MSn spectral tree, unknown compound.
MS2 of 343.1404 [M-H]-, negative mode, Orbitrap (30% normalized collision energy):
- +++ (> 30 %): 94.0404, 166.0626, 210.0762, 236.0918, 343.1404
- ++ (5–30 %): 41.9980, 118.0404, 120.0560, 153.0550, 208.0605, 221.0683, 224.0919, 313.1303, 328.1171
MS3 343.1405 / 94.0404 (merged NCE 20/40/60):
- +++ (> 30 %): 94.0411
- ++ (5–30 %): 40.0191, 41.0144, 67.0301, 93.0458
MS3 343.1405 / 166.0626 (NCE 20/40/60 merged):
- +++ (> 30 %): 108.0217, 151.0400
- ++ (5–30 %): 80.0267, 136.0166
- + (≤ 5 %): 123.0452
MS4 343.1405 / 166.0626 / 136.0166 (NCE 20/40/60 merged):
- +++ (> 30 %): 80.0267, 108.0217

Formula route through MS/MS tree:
C17H19N4O4-, minus C13H15NO4 gives C4H4N3-
Deduce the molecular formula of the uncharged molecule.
C17H20N4O4
Annotated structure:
COc1cc(C(=O)NC2CN(c3cnccn3)C2)cc(OC)c1OC
